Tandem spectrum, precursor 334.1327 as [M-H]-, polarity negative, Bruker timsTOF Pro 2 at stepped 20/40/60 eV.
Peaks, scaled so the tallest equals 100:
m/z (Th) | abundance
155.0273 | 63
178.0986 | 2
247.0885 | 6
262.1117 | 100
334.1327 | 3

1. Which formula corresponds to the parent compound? C17H22ClN3O2
2. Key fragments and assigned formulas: 262.1117 C14H17ClN3-, 155.0273 C8H8ClO-
3. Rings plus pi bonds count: 8
4. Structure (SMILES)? C(C)(Oc1cc(C)c(Cl)c(C)c1)C(=O)Nc1c(C)nn(C)c1C
